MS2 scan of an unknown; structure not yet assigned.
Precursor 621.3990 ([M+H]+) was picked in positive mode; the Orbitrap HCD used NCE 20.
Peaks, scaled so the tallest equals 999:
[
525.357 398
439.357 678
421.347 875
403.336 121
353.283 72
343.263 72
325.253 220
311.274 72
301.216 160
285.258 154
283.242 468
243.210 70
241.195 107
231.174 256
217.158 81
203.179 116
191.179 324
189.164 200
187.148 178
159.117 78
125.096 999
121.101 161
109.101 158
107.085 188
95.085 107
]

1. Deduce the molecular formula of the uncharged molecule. C35H56O9
2. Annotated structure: C=C(C)C(O)CCC(C)(O)C1(O)CCC2(C)C1C(OC(C)=O)CC1C3(C)CCC(OC(=O)CC(=O)O)C(C)(C)C3CCC12C
